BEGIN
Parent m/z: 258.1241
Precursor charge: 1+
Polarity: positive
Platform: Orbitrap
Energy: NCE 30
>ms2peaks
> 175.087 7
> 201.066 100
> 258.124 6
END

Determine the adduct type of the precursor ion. [M+H]+. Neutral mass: 257.1164. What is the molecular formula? C14H15N3O2. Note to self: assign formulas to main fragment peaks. 201.066 C11H9N2O2+; 175.087 C10H11N2O+. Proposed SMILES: Cn1c(=O)ccc2ccc(NC(=O)NC3CC3)cc21.
